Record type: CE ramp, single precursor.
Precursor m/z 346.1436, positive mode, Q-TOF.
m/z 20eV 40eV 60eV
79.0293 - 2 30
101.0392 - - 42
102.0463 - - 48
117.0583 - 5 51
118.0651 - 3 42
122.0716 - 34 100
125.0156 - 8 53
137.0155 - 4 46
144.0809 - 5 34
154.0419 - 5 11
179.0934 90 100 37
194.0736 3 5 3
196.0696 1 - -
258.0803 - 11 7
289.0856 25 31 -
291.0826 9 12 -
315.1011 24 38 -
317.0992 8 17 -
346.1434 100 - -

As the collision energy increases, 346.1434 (C17H21ClN5O+) gives way to 122.0716 (C6H8N3+) as the dominant ion.
1. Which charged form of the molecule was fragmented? [M+H]+
2. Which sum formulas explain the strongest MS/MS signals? 315.1011 C16H16ClN4O+, 289.0856 C14H14ClN4O+, 258.0803 C14H13ClN3+, 179.0934 C8H11N4O+, 154.0419 C8H9ClN+, 144.0809 C10H10N+, 137.0155 C8H6Cl+, 125.0156 C7H6Cl+
3. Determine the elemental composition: C17H20ClN5O
4. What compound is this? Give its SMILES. CNC(=O)c1ccc(N2CCN(C)C(c3ccccc3Cl)C2)nn1
